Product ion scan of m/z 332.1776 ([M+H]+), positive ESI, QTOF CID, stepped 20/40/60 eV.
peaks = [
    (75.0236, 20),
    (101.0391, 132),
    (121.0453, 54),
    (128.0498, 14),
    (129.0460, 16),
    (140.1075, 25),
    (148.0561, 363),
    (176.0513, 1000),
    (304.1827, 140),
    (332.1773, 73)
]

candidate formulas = C18H22FN3O2 (+2.2 ppm), C13H20F3N7 (-8.8 ppm), C11H27FN3O5P (+9.3 ppm), C16H21F4N3 (+9.6 ppm); 36 CHNOPSFCl formulas within 10 ppm
formula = C18H22FN3O2
groups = lactam; tertiary amine; benzene ring; piperazine; aryl fluoride
name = 4-{[2-fluoro-4-(1,3-oxazol-2-yl)phenyl]methyl}-3-methyl-3-propylpiperazin-2-one
smiles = CCCC1(C)C(=O)NCCN1Cc1ccc(-c2ncco2)cc1F
